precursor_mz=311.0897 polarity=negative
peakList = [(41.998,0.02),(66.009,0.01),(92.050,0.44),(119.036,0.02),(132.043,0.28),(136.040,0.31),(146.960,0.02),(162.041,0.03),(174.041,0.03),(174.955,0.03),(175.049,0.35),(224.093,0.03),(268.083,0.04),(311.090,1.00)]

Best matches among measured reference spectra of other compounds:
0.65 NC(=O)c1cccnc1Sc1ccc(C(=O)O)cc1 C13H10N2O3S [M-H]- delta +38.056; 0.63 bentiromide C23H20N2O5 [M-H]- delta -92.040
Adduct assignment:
[M-H]-
Candidate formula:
C14H12N6O3
Which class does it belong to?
Pteridines and derivatives
What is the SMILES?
Nc1nc(=O)c2nc(CNc3ccc(C(=O)O)cc3)cnc2[nH]1
Which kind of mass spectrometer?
Orbitrap ID-X
CE:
stepped or merged NCE 20/45/60
